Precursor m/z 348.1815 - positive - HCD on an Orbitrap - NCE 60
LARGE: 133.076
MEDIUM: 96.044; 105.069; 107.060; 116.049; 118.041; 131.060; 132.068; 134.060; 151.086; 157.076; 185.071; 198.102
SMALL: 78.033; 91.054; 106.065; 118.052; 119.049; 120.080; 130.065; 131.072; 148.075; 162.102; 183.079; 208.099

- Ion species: [M+H]+
- what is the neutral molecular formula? C20H21N5O
- Proposed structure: CN(C(=O)c1ccc(Cn2ccnc2)cc1)C1CN(c2ccccn2)C1
